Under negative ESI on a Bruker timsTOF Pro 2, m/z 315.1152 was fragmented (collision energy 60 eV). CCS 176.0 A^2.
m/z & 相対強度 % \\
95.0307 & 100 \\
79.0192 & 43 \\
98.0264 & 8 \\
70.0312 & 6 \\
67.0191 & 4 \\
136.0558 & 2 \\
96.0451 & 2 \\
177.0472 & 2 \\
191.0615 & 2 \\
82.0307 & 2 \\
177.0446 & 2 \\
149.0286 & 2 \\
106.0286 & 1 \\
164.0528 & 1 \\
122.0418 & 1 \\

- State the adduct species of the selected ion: [M-H]-
- Exact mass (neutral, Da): 316.1223
- Formulas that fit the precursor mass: C17H17FN2O3 (+0.5 ppm), C15H19F3N2S (+1.2 ppm), C12H18ClFN6O (+3.2 ppm), C17H20ClF3 (+6.1 ppm), C10H22FN2O6P (+8.0 ppm); 53 CHNOPSFCl formulas within 10 ppm
- What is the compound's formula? C17H17FN2O3
- Main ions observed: 95.0307 C6H4F-; 79.0192 C5H3O-; 70.0312 C3H4NO-; 67.0191 C4H3O-
- Compound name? N-[1-(4-fluorophenyl)cyclobutyl]-2-[(furan-2-yl)formamido]acetamide
- Compound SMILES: C1CCC1(NC(=O)CNC(=O)c1ccco1)c1ccc(F)cc1
